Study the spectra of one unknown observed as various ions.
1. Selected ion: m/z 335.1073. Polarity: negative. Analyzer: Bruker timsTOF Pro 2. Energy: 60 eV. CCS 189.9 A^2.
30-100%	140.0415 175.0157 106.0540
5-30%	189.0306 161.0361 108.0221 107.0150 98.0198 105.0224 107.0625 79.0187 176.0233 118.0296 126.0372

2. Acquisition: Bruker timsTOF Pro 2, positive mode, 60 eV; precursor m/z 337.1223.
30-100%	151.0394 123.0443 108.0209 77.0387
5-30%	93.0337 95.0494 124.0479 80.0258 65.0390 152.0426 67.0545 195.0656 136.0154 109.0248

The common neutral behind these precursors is 336.1146 from 335.1073 as [M-H]-; 336.1150 from 337.1223 as [M+H]+.
1. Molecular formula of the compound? C16H20N2O4S
2. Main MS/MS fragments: from the [M+H]+ precursor, 151.0394 C8H7O3+; 123.0443 C7H7O2+; 95.0494 C6H7O+; 93.0337 C6H5O+; 77.0387 C6H5+
3. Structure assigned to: N-(4-ethyl-5-methyl-1,3-thiazol-2-yl)-3-(2-hydroxyethoxy)-4-methoxybenzamide
4. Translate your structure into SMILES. CCc1nc(NC(=O)c2ccc(OC)c(OCCO)c2)sc1C
